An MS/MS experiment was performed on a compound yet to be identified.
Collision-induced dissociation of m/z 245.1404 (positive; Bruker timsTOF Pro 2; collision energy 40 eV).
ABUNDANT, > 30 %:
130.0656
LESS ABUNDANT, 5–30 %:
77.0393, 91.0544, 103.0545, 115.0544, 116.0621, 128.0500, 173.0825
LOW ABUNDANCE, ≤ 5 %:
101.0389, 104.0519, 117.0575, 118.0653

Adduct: [M+H]+
Formula: C13H16N4O
Smiles: CC(C)(O)Cn1nnnc1C=Cc1ccccc1
Name: 2-methyl-1-[5-(2-phenylethenyl)-1H-1,2,3,4-tetrazol-1-yl]propan-2-ol
